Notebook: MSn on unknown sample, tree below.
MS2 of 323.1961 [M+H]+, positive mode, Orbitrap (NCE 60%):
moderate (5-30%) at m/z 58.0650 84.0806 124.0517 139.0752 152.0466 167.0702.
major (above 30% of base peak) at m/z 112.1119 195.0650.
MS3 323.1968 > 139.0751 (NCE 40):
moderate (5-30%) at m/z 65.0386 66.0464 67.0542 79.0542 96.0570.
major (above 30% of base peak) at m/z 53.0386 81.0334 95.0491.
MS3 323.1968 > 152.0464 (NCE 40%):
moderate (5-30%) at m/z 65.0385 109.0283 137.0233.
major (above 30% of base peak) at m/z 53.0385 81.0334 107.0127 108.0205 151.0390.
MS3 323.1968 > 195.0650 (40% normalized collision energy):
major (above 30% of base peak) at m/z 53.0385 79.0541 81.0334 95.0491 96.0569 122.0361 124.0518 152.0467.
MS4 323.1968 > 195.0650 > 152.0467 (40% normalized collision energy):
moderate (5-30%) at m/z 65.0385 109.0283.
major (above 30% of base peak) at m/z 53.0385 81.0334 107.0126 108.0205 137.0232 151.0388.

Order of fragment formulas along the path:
C17H27N2O4+ -(C9H16N2O2)-> C8H11O2+
C17H27N2O4+ -(C9H19N2O)-> C8H8O3+
C17H27N2O4+ -(C7H16N2)-> C10H11O4+ -(C2H3O)-> C8H8O3+
Question: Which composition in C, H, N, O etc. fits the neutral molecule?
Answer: C17H26N2O4
Question: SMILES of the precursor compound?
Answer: c1c(C(=O)NCC2CCCN2CC)cc(OC)c(OC)c1OC
